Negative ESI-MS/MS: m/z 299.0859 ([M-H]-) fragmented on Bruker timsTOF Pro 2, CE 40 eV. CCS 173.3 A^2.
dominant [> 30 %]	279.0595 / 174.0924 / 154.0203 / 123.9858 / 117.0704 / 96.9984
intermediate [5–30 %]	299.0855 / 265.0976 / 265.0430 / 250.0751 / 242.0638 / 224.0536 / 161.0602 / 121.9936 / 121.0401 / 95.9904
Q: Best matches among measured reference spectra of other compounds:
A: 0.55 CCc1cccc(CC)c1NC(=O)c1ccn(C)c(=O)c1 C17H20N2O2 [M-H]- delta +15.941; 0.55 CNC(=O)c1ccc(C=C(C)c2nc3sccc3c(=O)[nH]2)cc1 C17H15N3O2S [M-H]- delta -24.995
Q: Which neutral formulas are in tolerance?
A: C16H16N2O2S (-0.2 ppm), C24H12 (-2.4 ppm), C13H14F6O (-5.7 ppm), C8H15ClF2N6O2 (+6.2 ppm); 47 CHNOPSFCl formulas within 10 ppm
Q: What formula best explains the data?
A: C16H16N2O2S
Q: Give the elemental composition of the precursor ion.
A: C16H15N2O2S-
Q: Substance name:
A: 2-(2,3-dihydro-1H-indene-5-amido)-N-methylthiophene-3-carboxamide
Q: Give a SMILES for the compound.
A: CNC(=O)c1ccsc1NC(=O)c1ccc2c(c1)CCC2
